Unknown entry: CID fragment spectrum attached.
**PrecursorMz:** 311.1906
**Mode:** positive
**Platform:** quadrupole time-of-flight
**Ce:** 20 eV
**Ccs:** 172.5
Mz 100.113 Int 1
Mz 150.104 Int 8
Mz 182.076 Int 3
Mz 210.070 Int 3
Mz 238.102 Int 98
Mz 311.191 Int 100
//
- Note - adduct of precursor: [M+H]+
- What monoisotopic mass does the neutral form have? 310.1827
- Give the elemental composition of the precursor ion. C15H27N4OS+
- what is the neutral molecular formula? C15H26N4OS
- Equivalents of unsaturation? 5
- Candidate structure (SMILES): CCN(CC)CCSC1CCCN(c2cnn(C)c2)C1=O
